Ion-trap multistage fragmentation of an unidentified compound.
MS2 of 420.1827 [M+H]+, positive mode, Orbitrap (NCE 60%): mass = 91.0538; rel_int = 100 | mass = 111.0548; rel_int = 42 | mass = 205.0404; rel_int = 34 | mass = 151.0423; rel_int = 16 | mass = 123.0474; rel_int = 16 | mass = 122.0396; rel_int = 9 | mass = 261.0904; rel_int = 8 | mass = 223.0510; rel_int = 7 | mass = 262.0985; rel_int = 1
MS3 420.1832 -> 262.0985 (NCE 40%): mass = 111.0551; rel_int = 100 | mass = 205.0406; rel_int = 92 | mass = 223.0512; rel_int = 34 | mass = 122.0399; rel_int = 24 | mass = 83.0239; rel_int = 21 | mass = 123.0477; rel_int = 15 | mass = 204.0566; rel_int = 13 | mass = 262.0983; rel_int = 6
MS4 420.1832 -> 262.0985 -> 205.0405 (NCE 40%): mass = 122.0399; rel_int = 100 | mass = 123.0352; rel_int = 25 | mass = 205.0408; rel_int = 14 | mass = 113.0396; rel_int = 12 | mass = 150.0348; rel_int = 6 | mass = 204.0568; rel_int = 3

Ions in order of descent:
C23H23FN5O2+ -(C10H10N2)-> C13H13FN3O2+ -(C3H7N)-> C10H6FN2O2+
Neutral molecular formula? C23H22FN5O2
Q: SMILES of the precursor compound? O=C(NCCCn1ccnc1)c1nn(-c2ccc(F)cc2)cc1OCc1ccccc1
